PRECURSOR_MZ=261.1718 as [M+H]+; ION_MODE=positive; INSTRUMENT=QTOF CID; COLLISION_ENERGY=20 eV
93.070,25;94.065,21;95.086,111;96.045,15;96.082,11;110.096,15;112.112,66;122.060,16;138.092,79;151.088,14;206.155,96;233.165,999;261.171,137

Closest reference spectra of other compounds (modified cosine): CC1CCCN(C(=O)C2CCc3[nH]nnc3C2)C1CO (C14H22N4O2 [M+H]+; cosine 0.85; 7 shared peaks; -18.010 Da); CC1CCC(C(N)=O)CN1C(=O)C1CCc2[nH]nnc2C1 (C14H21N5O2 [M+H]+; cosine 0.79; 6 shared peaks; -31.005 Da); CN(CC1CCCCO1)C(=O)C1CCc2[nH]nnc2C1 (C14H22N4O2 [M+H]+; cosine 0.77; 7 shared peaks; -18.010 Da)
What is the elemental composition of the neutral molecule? C14H20N4O
Formula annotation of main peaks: 138.092 C8H12NO+; 112.112 C7H14N+; 95.086 C7H11+
Annotation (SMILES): O=C(C1CCc2[nH]nnc2C1)N1CC(C2CCC2)C1
